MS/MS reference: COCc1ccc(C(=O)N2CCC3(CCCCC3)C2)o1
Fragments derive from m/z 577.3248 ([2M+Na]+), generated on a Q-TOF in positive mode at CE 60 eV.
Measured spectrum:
# Product m/z,abundance,ion
121.065,0.06,C8H9O+
138.067,0.05,
246.146,0.08,C13H21NNaO2+
300.158,1.00,C16H23NNaO3+
